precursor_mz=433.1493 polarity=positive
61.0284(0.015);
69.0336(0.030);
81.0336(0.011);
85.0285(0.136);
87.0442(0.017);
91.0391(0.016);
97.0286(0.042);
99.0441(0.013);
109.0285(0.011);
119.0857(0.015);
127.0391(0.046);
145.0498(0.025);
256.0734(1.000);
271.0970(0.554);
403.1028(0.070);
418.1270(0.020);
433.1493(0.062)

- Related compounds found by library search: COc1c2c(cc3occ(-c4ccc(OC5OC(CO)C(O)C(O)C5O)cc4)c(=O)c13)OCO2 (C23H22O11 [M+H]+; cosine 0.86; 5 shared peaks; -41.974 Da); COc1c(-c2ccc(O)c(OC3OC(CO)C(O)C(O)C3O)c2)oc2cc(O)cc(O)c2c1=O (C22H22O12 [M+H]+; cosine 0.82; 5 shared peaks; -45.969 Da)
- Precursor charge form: [M+H]+
- Anyone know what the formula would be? C22H24O9
- Which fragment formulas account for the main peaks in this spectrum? 403.1028 C20H19O9+; 271.0970 C16H15O4+; 256.0734 C15H12O4+; 127.0391 C6H7O3+; 85.0285 C4H5O2+
- Which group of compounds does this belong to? Benzenoids / Anthracenes
- Which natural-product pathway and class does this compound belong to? Polyketides / Polycyclic aromatic polyketides / Anthraquinones and anthrones
- Structure, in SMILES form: COc1c(O)ccc2c1C(=O)c1c(O)cc(C)cc1C2C1OC(CO)C(O)C(O)C1O
- Identify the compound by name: Homonataloin B
- Typical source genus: Aloe
- Instrument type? Orbitrap ID-X
- CE: NCE 30
